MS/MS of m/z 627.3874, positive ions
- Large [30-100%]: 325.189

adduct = [2M+Na]+
formula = C18H26N2O2
fragments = 325.189 C18H26N2NaO2+
instrument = Bruker timsTOF Pro 2
collision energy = 40 eV
ccs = 257.0
